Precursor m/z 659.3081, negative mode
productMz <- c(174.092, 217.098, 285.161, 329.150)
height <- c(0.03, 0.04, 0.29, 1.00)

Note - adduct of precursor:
[2M-H]-
Uncharged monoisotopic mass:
330.1580
Based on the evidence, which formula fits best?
C18H22N2O4
Product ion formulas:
329.150 C18H21N2O4-; 285.161 C17H21N2O2-; 217.098 C12H13N2O2-
Please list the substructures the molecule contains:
carboxylic acid, amide, lactam, benzene ring, pyrrolidine
Translate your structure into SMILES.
CC1(C(=O)O)CCN(C(=O)c2ccc(CN3CCCC3=O)cc2)C1
Instrument:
Bruker timsTOF Pro 2
Which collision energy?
20/40/60 eV combined
Collision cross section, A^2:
249.9
